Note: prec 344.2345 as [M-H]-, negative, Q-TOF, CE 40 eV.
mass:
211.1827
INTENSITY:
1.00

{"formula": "C20H31N3O2", "fragments": "211.1827 C12H23N2O-", "smiles": "CC(C)CC1(CNC(=O)CNC(=O)NCc2ccccc2)CCCC1"}
